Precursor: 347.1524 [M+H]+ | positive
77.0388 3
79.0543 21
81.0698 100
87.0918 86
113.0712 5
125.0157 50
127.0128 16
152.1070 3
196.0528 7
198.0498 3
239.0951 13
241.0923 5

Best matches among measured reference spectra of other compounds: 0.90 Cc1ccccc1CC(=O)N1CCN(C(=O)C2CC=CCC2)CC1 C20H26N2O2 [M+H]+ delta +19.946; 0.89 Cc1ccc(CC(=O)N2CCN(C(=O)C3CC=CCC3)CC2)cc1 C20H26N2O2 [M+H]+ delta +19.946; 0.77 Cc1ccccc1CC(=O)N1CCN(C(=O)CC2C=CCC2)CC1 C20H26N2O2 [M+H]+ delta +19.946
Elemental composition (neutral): C19H23ClN2O2
Any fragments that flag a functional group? 125.0157 = chlorobenzyl; 77.0388 = phenyl
Suggested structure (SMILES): O=C(Cc1ccc(Cl)cc1)N1CCN(C(=O)C2CC=CCC2)CC1
Instrument: Bruker timsTOF Pro 2
Energy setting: 40 eV
CCS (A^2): 181.1
